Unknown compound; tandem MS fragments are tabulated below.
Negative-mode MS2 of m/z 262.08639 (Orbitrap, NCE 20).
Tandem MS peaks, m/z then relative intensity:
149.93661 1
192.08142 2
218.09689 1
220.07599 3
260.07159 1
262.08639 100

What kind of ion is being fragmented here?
[M-H]-
Based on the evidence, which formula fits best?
C17H13NO2
Anyone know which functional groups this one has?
phenol; benzene ring; pyridine
Please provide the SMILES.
Oc1cc(O)cc(C=Cc2ccnc3ccccc23)c1
Name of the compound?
RV01
